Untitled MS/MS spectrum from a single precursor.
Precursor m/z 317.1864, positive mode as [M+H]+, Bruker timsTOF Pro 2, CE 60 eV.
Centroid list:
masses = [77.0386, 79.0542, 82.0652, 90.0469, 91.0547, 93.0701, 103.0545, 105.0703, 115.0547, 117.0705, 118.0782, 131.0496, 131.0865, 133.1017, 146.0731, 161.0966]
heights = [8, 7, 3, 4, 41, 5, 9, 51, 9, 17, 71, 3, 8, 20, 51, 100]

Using [M+H]+, the arithmetic 317.1864 - 1.0073 gives 316.1791 Da for M.
Of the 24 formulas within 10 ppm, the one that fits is C18H24N2O3 (+1.4 ppm, RDBE 8).
The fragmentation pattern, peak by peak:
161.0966 C11H13O+, loss of C7H12N2O2
146.0731 C10H10O+, loss of C8H15N2O2
133.1017 C10H13+, loss of C8H12N2O3
131.0865 C10H11+, loss of C8H14N2O3
118.0782 C9H10+, loss of C9H15N2O3
117.0705 C9H9+, loss of C9H16N2O3
115.0547 C9H7+, loss of C9H18N2O3
79.0542 C6H7+, loss of C12H18N2O3
77.0386 C6H5+, loss of C12H20N2O3; phenyl
Fragment-to-structure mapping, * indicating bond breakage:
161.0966 *C(=O)c1ccc(C(C)(C)C)cc1
133.1017 *c1ccc(C(C)(C)C)cc1
131.0865 *c1ccc(C(C)(C)C)cc1
79.0542 *c1ccc(*)cc1
Pretty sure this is CC(C)(C)c1ccc(C(=O)NCC(=O)N2CCC23COC3)cc1 - formula checks out as C18H24N2O3.
